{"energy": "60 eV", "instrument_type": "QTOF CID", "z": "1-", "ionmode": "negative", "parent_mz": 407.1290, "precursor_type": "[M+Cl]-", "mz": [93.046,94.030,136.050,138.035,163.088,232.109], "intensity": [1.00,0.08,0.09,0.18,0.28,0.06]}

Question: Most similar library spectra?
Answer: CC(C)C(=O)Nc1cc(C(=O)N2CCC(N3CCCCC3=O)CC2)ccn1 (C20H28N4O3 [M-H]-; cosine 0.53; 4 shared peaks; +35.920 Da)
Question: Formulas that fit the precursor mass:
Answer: C19H21FN4O3 (-0.5 ppm), C16H28ClF3N2S (-4.8 ppm), C18H26ClFN2O3 (-5.4 ppm); 84 CHNOPSFCl formulas within 10 ppm
Question: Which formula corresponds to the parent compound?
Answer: C19H21FN4O3
Question: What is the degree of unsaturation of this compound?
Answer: 11
Question: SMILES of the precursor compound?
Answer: CC(C)C(=O)Nc1cc(C(=O)NCCNC(=O)c2ccc(F)cc2)ccn1
